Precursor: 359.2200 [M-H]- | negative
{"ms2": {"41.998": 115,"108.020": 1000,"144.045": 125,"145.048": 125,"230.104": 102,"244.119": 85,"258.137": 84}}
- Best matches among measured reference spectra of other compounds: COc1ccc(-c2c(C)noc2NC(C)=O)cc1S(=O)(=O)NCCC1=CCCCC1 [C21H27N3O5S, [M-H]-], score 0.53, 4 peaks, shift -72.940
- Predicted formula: C18H28N6O2
- What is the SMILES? CC(C)(C)c1nn(C)cc1C(=O)Nc1cnn(CCN2CCOCC2)c1
- Which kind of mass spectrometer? Orbitrap ID-X
- Collision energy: 60% (normalized)
